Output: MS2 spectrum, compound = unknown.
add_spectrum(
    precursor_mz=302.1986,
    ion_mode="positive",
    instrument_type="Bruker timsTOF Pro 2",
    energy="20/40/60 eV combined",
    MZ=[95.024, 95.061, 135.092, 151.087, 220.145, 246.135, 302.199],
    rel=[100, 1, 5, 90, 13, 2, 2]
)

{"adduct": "[M+H]+", "formula": "C16H23N5O", "groups": "amide; pyrrolidine; pyrazole", "smiles": "Cn1cc(C2CCCN2C(=O)c2cnn(C(C)(C)C)c2)cn1"}
